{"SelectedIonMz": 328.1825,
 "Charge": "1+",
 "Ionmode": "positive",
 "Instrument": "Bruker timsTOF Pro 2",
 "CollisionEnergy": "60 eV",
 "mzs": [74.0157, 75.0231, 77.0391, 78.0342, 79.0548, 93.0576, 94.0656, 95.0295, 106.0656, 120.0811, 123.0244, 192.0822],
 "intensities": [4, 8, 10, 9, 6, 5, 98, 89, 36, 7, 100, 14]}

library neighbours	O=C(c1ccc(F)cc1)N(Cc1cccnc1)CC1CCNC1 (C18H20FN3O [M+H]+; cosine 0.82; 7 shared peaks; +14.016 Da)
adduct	[M+H]+
candidate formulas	C19H22FN3O (+1.6 ppm), C12H30N3O3PS (+2.1 ppm), C17H27FNO2P (-3.4 ppm), C14H25N5O2S (+7.1 ppm); 29 CHNOPSFCl formulas within 10 ppm
formula	C19H22FN3O
groups	amide; tertiary amine; benzene ring; pyridine; aryl fluoride
smiles	Cc1cnccc1CN1CCCN(C(=O)c2cccc(F)c2)CC1
